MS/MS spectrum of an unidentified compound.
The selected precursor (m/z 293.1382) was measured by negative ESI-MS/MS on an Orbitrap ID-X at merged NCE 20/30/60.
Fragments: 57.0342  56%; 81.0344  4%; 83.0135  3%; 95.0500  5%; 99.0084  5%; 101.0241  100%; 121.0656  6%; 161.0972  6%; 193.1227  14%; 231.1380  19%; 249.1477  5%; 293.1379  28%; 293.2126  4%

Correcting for [M-H]-, the parent compound comes out at 293.1382 + 1.0073 = 294.1455 Da.
5 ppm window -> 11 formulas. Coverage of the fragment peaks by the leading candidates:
C10H23N4O4P -0.7 ppm, 100%
C11H23ClN4O3 -1.3 ppm, 97%
C16H22O5 -4.2 ppm, 100%
Tied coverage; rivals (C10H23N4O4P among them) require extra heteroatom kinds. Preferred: C16H22O5, -4.2 ppm, RDBE 6.
Sub-formulas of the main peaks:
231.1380 C15H19O2-, loss of CH2O3
193.1227 C12H17O2-, loss of C4H4O3
121.0656 C8H9O-, loss of C8H12O4
101.0241 C4H5O3-, loss of C12H16O2
57.0342 C3H5O-, loss of C13H16O4
Structural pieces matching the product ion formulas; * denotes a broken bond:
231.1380 *C=CC(*)C1CC(=O)CC1C=CCCCC(C)=O
193.1227 *C1CC(=O)CC1C=CCCCC(C)=O
121.0656 *CC=CC1CC(=O)CC1*
101.0241 *C(O)C=CC(=O)O
Identity: (E)-4-hydroxy-4-[4-oxo-2-[(E)-6-oxohept-1-enyl]cyclopentyl]but-2-enoic acid, C16H22O5, structure CC(=O)CCCC=CC1CC(=O)CC1C(O)C=CC(=O)O.
Anyone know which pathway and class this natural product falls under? Fatty acids; Eicosanoids; Prostaglandins
